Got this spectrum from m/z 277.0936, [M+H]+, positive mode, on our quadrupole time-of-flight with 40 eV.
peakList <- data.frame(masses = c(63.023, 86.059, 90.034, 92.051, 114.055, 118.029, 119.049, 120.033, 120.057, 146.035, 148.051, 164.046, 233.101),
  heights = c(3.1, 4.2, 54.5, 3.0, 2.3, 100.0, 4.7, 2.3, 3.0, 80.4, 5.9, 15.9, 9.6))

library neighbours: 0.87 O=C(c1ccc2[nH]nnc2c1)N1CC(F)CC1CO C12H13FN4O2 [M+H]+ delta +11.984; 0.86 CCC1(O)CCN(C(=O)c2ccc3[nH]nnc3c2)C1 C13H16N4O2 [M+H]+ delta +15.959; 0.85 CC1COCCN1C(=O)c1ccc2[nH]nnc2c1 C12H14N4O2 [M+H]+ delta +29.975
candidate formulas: C12H12N4O4 (+1.7 ppm), C7H12F4N4O3 (+6.4 ppm), C7H18FN2O6P (-8.4 ppm); 33 CHNOPSFCl formulas within 10 ppm
formula: C12H12N4O4
fragments: 148.051 C7H6N3O+, 146.035 C7H4N3O+, 120.057 C6H6N3+, 86.059 C4H8NO+
groups: carboxylic acid; amide; benzene ring; morpholine
smiles: O=C(O)C1COCCN1C(=O)c1ccc2[nH]nnc2c1
name: 4-(1H-1,2,3-benzotriazole-5-carbonyl)morpholine-3-carboxylic acid
